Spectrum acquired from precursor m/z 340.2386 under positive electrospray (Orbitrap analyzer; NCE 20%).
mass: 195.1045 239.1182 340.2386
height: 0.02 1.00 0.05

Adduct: [M+H]+
Candidate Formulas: C21H29N3O (+0.8 ppm), C18H30FN3O2 (-2.6 ppm), C13H33N5O3S (+2.7 ppm), C20H34ClNO (-4.6 ppm); 9 CHNOPSFCl formulas within 5 ppm
Formula: C21H29N3O
Precursor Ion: C21H30N3O+
Fragments: 239.1182 C15H15N2O+
Smiles: CC(C)N(CCC(C(N)=O)(c1ccccc1)c1ccccn1)C(C)C
Name: disopyramide
